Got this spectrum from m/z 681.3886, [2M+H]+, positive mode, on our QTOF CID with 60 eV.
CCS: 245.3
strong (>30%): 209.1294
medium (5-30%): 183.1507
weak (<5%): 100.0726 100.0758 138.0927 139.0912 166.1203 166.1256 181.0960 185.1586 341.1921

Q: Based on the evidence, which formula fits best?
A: C19H24N4O2
Q: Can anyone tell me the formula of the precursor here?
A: C38H49N8O4+
Q: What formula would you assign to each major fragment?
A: 209.1294 C11H17N2O2+, 183.1507 C10H19N2O+, 100.0758 C5H10NO+
Q: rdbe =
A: 10
Q: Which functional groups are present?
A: lactam, nitrile, urea, benzene ring, piperidine
Q: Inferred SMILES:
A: c1ccc(C#N)cc1CNC(=O)N1CCC(N2CCCCC2=O)CC1
